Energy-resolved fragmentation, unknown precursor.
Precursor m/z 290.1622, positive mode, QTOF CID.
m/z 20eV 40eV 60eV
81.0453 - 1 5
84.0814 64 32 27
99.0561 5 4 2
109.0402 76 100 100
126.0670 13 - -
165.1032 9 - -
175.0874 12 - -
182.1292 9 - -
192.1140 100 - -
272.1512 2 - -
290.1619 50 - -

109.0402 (C5H5N2O+) becomes the base peak at high energy, while 192.1140 (C10H14N3O+) holds that role at low energy.
Identify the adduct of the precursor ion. [M+H]+. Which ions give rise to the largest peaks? 192.1140 C10H14N3O+; 175.0874 C10H11N2O+; 126.0670 C5H8N3O+; 109.0402 C5H5N2O+; 84.0814 C5H10N+. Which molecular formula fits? C14H19N5O2. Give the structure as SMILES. Cc1c[nH]nc1C(=O)NC1CCCC1Oc1cnn(C)c1.
